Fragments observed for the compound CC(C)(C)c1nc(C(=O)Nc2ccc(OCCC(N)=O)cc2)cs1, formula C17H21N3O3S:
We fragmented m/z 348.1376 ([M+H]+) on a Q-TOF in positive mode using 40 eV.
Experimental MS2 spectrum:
| m/z | rel. int. |
|---|---|
| 168.048 | 100 |
| 259.091 | 6 |
| 330.129 | 6 |
| 186.059 | 3 |
| 111.986 | 3 |
